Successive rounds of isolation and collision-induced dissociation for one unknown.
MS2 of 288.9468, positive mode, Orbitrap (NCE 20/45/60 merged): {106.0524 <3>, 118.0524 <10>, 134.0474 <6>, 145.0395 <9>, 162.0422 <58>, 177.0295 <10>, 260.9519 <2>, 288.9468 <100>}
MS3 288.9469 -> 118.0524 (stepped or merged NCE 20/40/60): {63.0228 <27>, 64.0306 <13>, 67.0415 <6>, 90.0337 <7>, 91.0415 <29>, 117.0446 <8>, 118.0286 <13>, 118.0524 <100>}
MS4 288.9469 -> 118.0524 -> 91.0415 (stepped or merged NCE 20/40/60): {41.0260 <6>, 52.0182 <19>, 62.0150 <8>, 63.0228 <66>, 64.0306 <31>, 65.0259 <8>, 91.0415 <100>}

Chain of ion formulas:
C8H6IN2O2+ -(CIO2)-> C7H6N2+ -(CHN)-> C6H5N+
Adduct: [M+H]+
Formula: C8H5IN2O2
Smiles: C(=O)(O)c1cnc2c(I)c[nH]c2c1
